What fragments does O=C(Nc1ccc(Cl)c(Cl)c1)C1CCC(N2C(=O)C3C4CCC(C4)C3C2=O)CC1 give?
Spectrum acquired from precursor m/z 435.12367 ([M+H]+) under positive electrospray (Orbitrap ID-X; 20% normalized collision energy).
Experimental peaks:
435.12402 24
274.14352 999
246.14861 109
166.08621 60
